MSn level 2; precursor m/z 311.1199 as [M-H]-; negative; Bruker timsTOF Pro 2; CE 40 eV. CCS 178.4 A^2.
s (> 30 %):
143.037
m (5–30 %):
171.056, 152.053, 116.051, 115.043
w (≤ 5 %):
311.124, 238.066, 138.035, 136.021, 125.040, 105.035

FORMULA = C18H17FN2O2
SMILES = c12ccccc1c(C(=O)N(C)Cc1ccc(OC)c(F)c1)c[nH]2
